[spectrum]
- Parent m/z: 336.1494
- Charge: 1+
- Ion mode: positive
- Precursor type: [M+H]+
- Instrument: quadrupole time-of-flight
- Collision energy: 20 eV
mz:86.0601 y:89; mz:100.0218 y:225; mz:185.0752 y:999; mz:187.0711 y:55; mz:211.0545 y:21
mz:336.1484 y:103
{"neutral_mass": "335.1416", "precursor_ion": "C15H22N5O2S+", "fragments": "185.0752 C8H13N2OS+, 100.0218 C4H6NS+, 86.0601 C4H8NO+", "formula": "C15H21N5O2S", "rdbe": "8", "groups": "urea; morpholine; pyrazole; thiazole", "smiles": "Cc1csc(C2COCCN2C(=O)NCCc2ccnn2C)n1"}
